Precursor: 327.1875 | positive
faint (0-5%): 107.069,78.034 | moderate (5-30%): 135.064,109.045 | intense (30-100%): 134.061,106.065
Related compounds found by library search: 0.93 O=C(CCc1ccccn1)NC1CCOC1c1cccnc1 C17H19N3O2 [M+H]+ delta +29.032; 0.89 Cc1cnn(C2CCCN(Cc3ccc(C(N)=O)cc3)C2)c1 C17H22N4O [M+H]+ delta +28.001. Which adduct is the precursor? [M+H]+. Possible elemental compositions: C20H23FN2O (+2.4 ppm), C15H32ClO3P (+7.6 ppm), C15H26N4O2S (+7.9 ppm), C11H27ClN6O3 (-9.5 ppm), C13H28FN2O4P (+9.7 ppm); 30 CHNOPSFCl formulas within 10 ppm. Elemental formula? C20H23FN2O. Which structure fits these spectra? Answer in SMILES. O=C(CCc1ccccn1)NCC1(c2ccc(F)cc2)CCCC1. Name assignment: N-{[1-(4-fluorophenyl)cyclopentyl]methyl}-3-(pyridin-2-yl)propanamide. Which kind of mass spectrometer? Bruker timsTOF Pro 2. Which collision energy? 40 eV. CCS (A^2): 176.2.
